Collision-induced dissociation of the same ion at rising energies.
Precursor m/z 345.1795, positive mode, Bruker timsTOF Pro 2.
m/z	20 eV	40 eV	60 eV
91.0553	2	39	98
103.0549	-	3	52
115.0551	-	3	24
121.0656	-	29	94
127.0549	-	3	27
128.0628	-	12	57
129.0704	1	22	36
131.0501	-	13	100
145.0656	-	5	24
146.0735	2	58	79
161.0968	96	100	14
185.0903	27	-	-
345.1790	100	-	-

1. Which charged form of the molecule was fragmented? [M+H]+
2. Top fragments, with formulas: 185.0903 C6H12F3N2O+; 129.0704 C10H9+
3. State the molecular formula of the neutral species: C17H23F3N2O2
4. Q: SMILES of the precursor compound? COc1cccc(C2CC(N(C)CC(=O)N(C)CC(F)(F)F)C2)c1
